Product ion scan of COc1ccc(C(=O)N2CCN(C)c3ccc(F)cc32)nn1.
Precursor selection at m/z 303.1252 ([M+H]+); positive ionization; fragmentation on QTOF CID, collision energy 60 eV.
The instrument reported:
strong (>30%): 151.067 165.083 166.090
medium (5-30%): 110.041 124.056 137.052 149.051 150.059
CCS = 164.4
